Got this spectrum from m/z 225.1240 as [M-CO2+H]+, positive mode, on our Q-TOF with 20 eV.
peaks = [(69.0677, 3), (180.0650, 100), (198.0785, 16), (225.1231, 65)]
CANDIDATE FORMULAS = C12H16N2O5 (+2.4 ppm), C13H17FN2OS (+7.4 ppm), C12H16F4O2 (-7.8 ppm); 23 CHNOPSFCl formulas within 10 ppm
FORMULA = C12H16N2O5
FRAGMENTS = 180.0650 C9H10NO3+
GROUPS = carboxylic acid; amide
NAME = (2R)-2-{[2-(oxan-4-yl)-1,3-oxazol-4-yl]formamido}propanoic acid
SMILES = CC(NC(=O)c1coc(C2CCOCC2)n1)C(=O)O
